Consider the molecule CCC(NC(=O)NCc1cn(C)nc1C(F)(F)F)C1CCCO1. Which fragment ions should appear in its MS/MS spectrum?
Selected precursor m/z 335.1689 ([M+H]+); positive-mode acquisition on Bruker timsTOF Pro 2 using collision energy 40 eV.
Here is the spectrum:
abundant (over 30%): 113.0965 [C7H13O+] 163.0484 [C6H6F3N2+]. less abundant (5 to 30%): 71.0498 [C4H7O+] 95.0860 [C7H11+] 112.1124 [C7H14N+] 130.1232 [C7H16NO+] 140.0624 151.0484 [C5H6F3N2+].
